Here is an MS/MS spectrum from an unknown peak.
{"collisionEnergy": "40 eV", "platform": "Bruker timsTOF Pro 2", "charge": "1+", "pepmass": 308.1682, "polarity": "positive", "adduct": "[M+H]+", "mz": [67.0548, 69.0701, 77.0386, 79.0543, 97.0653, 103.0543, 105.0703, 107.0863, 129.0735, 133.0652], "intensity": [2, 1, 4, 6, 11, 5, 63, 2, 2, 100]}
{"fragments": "133.0652 C9H9O+, 105.0703 C8H9+, 103.0543 C8H7+, 97.0653 C6H9O+, 79.0543 C6H7+", "diagnostic_ions": "77.0386 = phenyl", "formula": "C17H25NO2S", "smiles": "CCSC1(CNC(=O)c2c(C)cccc2C)CCOCC1"}
